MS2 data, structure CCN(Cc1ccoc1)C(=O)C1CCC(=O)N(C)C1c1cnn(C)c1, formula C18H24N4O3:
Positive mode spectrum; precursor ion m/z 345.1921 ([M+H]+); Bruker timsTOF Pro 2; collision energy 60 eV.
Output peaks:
{80.0496, 15} C5H6N+, {81.0335, 15} C5H5O+, {92.0495, 13} C6H6N+, {94.0653, 21} C6H8N+, {95.0606, 22} C5H7N2+, {107.0610, 12} C6H7N2+,
{119.0608, 58} C7H7N2+, {121.0766, 57} C7H9N2+, {124.0875, 100} C6H10N3+, {133.0769, 23} C8H9N2+, {135.0556, 31} C7H7N2O+, {147.0559, 38} C8H7N2O+
